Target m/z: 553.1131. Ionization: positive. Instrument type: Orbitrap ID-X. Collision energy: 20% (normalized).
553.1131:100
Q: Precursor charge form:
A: [M+H]+
Q: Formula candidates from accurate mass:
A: C31H20O10 (+0.3 ppm), C26H21ClF4N2O5 (-3.1 ppm), C18H30FO14PS (-3.6 ppm), C17H23ClF6N8S2 (-3.9 ppm); 385 CHNOPSFCl formulas within 5 ppm
Q: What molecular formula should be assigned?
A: C31H20O10
